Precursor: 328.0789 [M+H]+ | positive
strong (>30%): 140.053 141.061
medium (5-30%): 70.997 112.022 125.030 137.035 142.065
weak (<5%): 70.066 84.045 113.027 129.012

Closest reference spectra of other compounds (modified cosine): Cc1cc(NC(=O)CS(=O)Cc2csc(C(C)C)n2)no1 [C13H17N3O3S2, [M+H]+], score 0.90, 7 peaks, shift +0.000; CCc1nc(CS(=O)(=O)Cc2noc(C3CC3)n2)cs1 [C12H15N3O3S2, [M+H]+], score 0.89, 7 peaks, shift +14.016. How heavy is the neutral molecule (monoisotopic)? 327.0711. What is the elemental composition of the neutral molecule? C13H17N3O3S2. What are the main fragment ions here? 141.061 C7H11NS+, 140.053 C7H10NS+, 137.035 C6H5N2O2+, 125.030 C6H7NS+, 112.022 C5H6NS+. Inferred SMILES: CCCc1nc(CS(=O)CC(=O)Nc2cc(C)on2)cs1. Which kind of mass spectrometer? Bruker timsTOF Pro 2. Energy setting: 40 eV. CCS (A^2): 168.3.
